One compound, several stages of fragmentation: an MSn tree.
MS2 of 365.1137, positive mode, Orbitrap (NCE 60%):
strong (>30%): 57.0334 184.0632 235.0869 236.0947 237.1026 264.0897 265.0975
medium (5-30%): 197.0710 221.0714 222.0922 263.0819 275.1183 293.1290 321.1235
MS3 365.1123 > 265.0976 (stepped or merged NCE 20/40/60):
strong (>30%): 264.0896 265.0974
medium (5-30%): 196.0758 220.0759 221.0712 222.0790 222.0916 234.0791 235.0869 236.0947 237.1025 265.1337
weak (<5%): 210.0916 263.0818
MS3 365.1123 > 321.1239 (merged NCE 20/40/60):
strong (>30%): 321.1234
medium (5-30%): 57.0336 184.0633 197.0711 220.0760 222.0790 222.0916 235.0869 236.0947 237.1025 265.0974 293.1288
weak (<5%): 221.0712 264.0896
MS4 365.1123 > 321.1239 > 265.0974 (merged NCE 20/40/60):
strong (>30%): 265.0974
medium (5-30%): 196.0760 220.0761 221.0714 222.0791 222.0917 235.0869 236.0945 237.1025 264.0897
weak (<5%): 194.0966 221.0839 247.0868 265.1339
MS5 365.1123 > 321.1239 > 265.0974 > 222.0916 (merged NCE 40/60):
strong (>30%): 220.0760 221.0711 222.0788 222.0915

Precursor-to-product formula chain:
C20H17N2O5+ -(C4H4O3)-> C16H13N2O2+
C20H17N2O5+ -(CO2)-> C19H17N2O3+ -(C3H4O)-> C16H13N2O2+ -(CHNO)-> C15H12NO+
Adduct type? [M+H]+. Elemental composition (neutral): C20H16N2O5. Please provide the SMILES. CCC1(O)C(=O)OCc2c1cc1n(c2=O)Cc2cc3c(O)cccc3nc2-1. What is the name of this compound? 10-Hydroxycamptothecin.
